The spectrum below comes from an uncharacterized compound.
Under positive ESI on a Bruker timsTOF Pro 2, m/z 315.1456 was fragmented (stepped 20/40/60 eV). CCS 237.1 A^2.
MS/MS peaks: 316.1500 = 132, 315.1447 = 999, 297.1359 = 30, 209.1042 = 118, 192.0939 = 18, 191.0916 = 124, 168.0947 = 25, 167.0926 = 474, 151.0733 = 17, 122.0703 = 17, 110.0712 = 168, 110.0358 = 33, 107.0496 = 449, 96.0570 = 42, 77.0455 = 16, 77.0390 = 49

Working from [M+H]+: M = 315.1456 - 1.0073 = 314.1383 Da.
Tolerance 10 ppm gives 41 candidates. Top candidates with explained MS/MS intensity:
C16H18N4O3 +1.4 ppm, 92%
C13H19FN4O4 -2.3 ppm, 92%
C9H15FN10O2 +6.3 ppm, 92%
Parsimony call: C16H18N4O3 (+1.4 ppm, RDBE 10) beats C13H19FN4O4, which covers the fragments equally but needs more heteroatom kinds.
Can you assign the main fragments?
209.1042 C9H13N4O2+, loss of C7H6O
191.0916 C9H11N4O+, loss of C7H8O2
167.0926 C7H11N4O+, loss of C9H8O2
110.0712 C5H8N3+, loss of C11H11NO3
107.0496 C7H7O+, loss of C9H12N4O2; hydroxybenzyl
Likely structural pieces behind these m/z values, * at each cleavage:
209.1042 *CC(=O)Nc1cc2n(n1)CCN(C)C2=O
167.0926 *Nc1cc2n(n1)CCN(C)C2=O
107.0496 *Cc1ccc(O)cc1
Note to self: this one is CN1CCn2nc(NC(=O)CCc3ccc(O)cc3)cc2C1=O, C16H18N4O3.
